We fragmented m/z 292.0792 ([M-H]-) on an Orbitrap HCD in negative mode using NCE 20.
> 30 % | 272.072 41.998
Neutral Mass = 293.0863
Precursor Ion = C15H12F2NO3-
Fragments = 272.072 C15H11FNO3-; 41.998 CNO-
Neutral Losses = FH (hydrogen fluoride) to 272.072
Formula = C15H13F2NO3
Rdbe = 9
Groups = amide; phenol; benzene ring; aryl fluoride
Smiles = CCc1cc(O)c(Oc2ccc(C(N)=O)cc2F)cc1F
